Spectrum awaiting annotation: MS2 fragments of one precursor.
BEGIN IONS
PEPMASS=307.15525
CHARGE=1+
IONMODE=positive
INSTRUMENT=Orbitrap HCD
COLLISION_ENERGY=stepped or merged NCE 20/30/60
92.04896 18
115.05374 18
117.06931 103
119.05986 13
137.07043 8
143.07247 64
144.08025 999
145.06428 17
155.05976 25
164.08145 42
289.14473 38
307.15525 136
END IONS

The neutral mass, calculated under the [M+H]+ assumption, is 307.15525 - 1.0073 = 306.1480 Da.
Within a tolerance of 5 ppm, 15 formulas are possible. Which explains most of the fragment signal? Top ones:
C18H18N4O -0.3 ppm, 100%
C8H16F2N10O +1.0 ppm, 97%
C15H19FN4O2 -4.0 ppm, 100%
Parsimony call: C18H18N4O (-0.3 ppm, RDBE 12) beats C15H19FN4O2, which covers the fragments equally but needs more heteroatom kinds.
Identify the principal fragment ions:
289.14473 C18H17N4+, loss of water (H2O)
164.08145 C8H10N3O+, loss of C10H9N
144.08025 C10H10N+, loss of C8H9N3O
143.07247 C10H9N+, loss of C8H10N3O
Which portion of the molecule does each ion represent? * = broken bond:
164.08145 *NC(=O)c1cc(C2CC2)ncn1
144.08025 *CCc1c[nH]c2ccccc12
143.07247 *CCc1c[nH]c2ccccc12
The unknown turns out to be 6-Cyclopropyl-N-[2-(1H-indol-3-yl)ethyl]pyrimidine-4-carboxamide; its formula is C18H18N4O and its SMILES is O=C(NCCc1c[nH]c2ccccc12)c1cc(C2CC2)ncn1.
